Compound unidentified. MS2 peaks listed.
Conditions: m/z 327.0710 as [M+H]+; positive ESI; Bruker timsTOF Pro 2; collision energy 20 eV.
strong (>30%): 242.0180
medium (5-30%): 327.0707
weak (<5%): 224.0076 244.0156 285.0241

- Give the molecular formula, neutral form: C14H19BrN2O2
- What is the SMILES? CC(C)NC(=O)N1CCOC(c2ccccc2Br)C1
- What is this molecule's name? 2-(2-bromophenyl)-N-(propan-2-yl)morpholine-4-carboxamide
